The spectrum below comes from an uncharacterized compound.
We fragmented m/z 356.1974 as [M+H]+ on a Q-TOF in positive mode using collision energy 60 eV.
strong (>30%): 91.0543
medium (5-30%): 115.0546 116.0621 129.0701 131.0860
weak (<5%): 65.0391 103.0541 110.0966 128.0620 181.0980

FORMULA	C20H25N3O3
GROUPS	amide; imide; tertiary amine; benzene ring; pyrrolidine
SMILES	CC12CN(CC(=O)NC(c3ccccc3)C3CC3)CC1(C)C(=O)NC2=O
